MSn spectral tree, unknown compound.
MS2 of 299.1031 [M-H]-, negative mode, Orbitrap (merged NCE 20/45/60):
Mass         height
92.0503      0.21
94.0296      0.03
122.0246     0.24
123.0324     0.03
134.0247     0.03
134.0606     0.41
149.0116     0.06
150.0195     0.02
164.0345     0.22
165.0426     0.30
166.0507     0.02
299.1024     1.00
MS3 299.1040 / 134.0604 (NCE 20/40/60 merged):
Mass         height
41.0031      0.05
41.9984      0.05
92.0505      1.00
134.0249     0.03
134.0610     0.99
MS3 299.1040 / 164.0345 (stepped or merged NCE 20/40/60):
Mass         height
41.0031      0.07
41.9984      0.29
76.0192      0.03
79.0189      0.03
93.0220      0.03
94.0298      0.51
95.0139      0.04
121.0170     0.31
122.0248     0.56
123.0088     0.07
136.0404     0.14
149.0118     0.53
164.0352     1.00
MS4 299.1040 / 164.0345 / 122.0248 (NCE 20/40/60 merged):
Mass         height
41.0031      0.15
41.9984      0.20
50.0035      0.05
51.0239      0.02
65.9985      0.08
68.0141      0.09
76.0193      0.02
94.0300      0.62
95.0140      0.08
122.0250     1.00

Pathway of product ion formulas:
C16H15N2O4-, minus C8H7NO3 gives C8H8NO-
C16H15N2O4-, minus C8H9NO gives C8H6NO3-, minus C2H2O gives C6H4NO2-
FORMULA: C16H16N2O4
SMILES: CC(=O)Nc1ccc(Oc2ccc(NC(C)=O)cc2O)cc1
NAME: N-(4-(4-Acetamido-2-hydroxyphenoxy)phenyl)acetamide
